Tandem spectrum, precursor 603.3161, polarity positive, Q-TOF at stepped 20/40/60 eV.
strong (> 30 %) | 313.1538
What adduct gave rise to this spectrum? [2M+Na]+. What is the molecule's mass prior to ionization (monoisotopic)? 290.1630. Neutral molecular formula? C16H22N2O3.
